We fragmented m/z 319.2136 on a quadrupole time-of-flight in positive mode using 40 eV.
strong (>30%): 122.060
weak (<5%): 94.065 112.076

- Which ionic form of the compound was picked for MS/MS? [M+H]+
- Formula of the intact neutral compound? C17H26N4O2
- Which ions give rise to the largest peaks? 122.060 C7H8NO+; 112.076 C6H10NO+; 94.065 C6H8N+
- Annotated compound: 1-(1,5-dimethyl-1H-pyrrole-2-carbonyl)-4-(piperidine-1-carbonyl)piperazine
- Enter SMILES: Cc1ccc(C(=O)N2CCN(C(=O)N3CCCCC3)CC2)n1C
